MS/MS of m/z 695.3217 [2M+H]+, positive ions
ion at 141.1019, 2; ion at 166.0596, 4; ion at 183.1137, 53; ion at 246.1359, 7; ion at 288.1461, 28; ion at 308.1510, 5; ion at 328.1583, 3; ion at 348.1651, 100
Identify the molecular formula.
C14H20F3N5O2
What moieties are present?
amide, urea, piperidine, pyrazole, trifluoromethyl
Best-matching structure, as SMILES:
CC(=O)N1CCC(CNC(=O)Nc2cn(C)nc2C(F)(F)F)CC1
Instrument:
Bruker timsTOF Pro 2
Which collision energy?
40 eV
Collision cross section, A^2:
241.0
